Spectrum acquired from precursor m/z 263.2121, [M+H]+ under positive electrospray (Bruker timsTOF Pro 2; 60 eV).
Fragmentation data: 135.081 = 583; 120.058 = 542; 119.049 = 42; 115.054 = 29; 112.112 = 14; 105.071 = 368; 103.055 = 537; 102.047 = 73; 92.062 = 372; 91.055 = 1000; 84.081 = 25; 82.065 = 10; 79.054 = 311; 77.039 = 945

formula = C16H26N2O
smiles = COc1cc(CN2CCCCC2C(C)N)ccc1C
